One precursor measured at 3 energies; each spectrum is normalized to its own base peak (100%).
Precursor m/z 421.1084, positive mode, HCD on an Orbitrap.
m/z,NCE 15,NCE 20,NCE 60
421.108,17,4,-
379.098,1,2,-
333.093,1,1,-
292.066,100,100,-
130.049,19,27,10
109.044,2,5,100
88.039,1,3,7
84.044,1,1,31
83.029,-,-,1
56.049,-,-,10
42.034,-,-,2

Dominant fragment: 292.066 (C12H11FN5OS+) at low energy, 109.044 (C7H6F+) at high energy.
Adduct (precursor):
[M+H]+
Main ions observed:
292.066 C12H11FN5OS+; 130.049 C5H8NO3+; 109.044 C7H6F+; 84.044 C4H6NO+
Predicted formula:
C17H17FN6O4S
What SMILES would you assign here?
S(CC(NC(C)=O)C(=O)O)c1nc2c(=O)[nH]c(N)nc2n1Cc1ccc(F)cc1
